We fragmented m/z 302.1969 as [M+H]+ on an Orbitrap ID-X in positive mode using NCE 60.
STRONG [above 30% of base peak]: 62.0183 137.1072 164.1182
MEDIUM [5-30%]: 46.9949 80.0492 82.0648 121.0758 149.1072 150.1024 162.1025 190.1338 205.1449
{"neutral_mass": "301.1903", "precursor_ion": "C16H24N5O+", "fragments": "164.1182 C9H14N3+, 150.1024 C8H12N3+, 137.1072 C8H13N2+", "formula": "C16H23N5O", "rdbe": "8", "groups": "tertiary amine, piperazine, pyrimidine", "smiles": "Cc1nc(C)c(C)c(N2CCN(Cc3cc(C)on3)CC2)n1", "name": "2,4,5-trimethyl-6-{4-[(5-methyl-1,2-oxazol-3-yl)methyl]piperazin-1-yl}pyrimidine"}
